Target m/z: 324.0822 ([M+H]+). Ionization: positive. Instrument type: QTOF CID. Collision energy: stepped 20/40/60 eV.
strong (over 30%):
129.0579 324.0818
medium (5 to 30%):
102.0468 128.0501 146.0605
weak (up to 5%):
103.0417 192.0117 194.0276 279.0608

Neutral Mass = 323.0740
Candidate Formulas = C8H20Cl2FN5OS (-0.1 ppm), C14H14FN3O3S (+2.9 ppm), C16H12F3NO3 (-6.2 ppm); 76 CHNOPSFCl formulas within 10 ppm
Formula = C14H14FN3O3S
Fragments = 194.0276 C9H8NO2S+, 129.0579 C9H7N+
Name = (2S,4R)-4-fluoro-1-(quinoline-5-sulfonyl)pyrrolidine-2-carboxamide
Smiles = NC(=O)C1CC(F)CN1S(=O)(=O)c1cccc2ncccc12
